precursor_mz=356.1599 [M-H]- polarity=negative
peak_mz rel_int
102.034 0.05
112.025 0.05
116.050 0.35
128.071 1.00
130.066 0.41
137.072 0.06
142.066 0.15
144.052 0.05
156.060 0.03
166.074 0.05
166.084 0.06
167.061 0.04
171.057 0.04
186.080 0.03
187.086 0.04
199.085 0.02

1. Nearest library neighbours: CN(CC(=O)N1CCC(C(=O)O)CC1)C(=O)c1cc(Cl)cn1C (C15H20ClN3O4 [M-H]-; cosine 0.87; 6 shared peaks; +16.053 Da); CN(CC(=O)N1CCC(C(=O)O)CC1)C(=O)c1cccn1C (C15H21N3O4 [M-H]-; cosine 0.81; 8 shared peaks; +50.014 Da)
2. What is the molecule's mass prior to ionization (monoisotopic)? 357.1689
3. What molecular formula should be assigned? C19H23N3O4
4. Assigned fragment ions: 171.057 C10H7N2O-; 166.074 C8H10N2O2-; 142.066 C10H8N-; 137.072 C7H9N2O-; 130.066 C9H8N-; 128.071 C6H10NO2-; 116.050 C8H6N-; 112.025 C4H4N2O2-
5. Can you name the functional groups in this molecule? carboxylic acid; amide; benzene ring; indole; piperidine
6. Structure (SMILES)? CN(CC(=O)N1CCC(C(=O)O)CC1)C(=O)c1cc2ccccc2n1C
7. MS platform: Bruker timsTOF Pro 2
8. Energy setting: 60 eV
9. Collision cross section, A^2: 201.5
